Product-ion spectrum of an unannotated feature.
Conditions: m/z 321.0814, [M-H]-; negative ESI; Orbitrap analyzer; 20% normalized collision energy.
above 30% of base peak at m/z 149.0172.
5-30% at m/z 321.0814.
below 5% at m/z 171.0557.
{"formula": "C17H14N4OS", "smiles": "N#Cc1cccc(C(=O)NCCn2ccc(-c3cccs3)n2)c1"}
